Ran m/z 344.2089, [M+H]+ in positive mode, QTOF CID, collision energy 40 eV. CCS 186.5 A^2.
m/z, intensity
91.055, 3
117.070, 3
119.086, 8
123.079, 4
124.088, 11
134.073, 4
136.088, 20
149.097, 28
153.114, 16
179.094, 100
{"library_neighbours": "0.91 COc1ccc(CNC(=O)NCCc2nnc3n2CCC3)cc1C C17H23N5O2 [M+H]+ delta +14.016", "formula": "C18H25N5O2", "fragments": "179.094 C8H11N4O+, 153.114 C7H13N4+, 149.097 C10H13O+, 136.088 C7H10N3+, 124.088 C6H10N3+", "rdbe": "9", "smiles": "COc1ccc(C)cc1C(C)NC(=O)NCCc1nnc2n1CCC2"}
